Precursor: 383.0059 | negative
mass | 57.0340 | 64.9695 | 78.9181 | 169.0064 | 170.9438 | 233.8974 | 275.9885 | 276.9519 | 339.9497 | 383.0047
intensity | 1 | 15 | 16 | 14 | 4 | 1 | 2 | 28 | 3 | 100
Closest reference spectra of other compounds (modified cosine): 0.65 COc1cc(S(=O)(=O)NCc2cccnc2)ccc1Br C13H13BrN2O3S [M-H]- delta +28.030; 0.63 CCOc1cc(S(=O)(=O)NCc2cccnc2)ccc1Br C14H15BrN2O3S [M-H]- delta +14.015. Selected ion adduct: [M-H]-. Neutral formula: C15H17BrN2O3S. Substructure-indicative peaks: 78.9181 = bromide. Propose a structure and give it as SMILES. CCCOc1cc(S(=O)(=O)NCc2ccncc2)ccc1Br. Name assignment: 4-bromo-3-propoxy-N-(4-pyridinylmethyl)benzenesulfonamide. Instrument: Orbitrap ID-X. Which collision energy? NCE 20%.
